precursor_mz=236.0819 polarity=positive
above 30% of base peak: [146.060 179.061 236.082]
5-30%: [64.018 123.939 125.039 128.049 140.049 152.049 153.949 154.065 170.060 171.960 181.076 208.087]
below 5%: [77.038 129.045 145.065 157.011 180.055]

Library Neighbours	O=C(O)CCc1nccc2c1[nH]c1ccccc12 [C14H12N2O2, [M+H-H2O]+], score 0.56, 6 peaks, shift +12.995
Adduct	[M+H-H2O]+
Formula	C14H11N3O2
Precursor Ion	C14H10N3O+
Fragments	208.087 C13H10N3+, 179.061 C12H7N2+
Neutral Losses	CO (carbon monoxide) to 208.087
Groups	carboxylic acid; benzene ring; pyridine; pyrazole
Smiles	Cn1nc(C(=O)O)c2c(-c3ccccc3)ccnc21
Instrument	Orbitrap ID-X, MSn scans merged into one pseudo-MS2
Collision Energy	NCE 20/40/45/60 merged
